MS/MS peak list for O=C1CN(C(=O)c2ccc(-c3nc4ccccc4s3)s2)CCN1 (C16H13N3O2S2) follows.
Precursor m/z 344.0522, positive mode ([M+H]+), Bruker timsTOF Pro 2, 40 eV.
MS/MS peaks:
287.031 120
243.989 999
215.994 253
138.067 222
110.036 44
